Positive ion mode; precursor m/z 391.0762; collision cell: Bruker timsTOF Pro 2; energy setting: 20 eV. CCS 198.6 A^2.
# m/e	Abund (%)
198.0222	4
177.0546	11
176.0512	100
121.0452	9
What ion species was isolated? [M+H]+. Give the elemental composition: C18H15FN2O5S. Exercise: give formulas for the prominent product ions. 198.0222 C8H8NO3S+, 176.0512 C10H7FNO+. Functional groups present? ester, sulfonamide, benzene ring, aryl fluoride. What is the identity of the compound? [5-(4-fluorophenyl)-1,3-oxazol-2-yl]methyl 2-methyl-5-sulfamoylbenzoate. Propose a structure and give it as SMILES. Cc1ccc(S(N)(=O)=O)cc1C(=O)OCc1ncc(-c2ccc(F)cc2)o1.
